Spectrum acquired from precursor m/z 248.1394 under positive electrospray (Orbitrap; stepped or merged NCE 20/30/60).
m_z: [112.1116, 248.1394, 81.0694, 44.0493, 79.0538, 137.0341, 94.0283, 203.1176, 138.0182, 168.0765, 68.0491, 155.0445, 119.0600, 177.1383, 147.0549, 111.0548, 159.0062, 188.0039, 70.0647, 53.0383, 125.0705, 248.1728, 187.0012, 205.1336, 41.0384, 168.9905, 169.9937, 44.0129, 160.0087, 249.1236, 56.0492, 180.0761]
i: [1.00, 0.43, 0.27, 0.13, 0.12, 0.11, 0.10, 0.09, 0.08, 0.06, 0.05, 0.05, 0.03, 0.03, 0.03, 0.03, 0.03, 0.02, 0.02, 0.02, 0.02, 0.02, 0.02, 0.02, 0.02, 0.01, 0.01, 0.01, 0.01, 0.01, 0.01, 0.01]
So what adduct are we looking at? [M+H-H2O]+. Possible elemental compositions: C13H19N3O3 (+0.2 ppm), C8H20ClN7O (+3.4 ppm), C7H20N7O2P (+4.1 ppm), C10H20FN3O4 (-4.1 ppm); 5 CHNOPSFCl formulas within 5 ppm. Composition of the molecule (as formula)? C13H19N3O3. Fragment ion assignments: 203.1176 C12H15N2O+, 168.0765 C7H10N3O2+, 137.0341 C6H5N2O2+, 112.1116 C7H14N+, 94.0283 C5H4NO+, 81.0694 C6H9+, 79.0538 C6H7+, 44.0493 C2H6N+. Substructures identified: amide; alcohol. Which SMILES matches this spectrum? CN(CC1(O)CCCC1)C(=O)c1cc(C(N)=O)c[nH]1. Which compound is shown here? N2-[(1-hydroxycyclopentyl)methyl]-N2-methyl-1H-pyrrole-2,4-dicarboxamide.
